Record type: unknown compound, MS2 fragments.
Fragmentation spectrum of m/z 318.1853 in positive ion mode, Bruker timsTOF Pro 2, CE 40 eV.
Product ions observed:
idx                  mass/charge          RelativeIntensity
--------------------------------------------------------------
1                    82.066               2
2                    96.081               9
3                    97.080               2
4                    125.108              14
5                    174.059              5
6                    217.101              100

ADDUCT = [M+H]+
FORMULA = C14H27N3O3S
NAME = 2-[3-(1,1-dioxo-1lambda6,2-thiazolidin-2-yl)pyrrolidin-1-yl]-N,N-diethylpropanamide
SMILES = CCN(CC)C(=O)C(C)N1CCC(N2CCCS2(=O)=O)C1
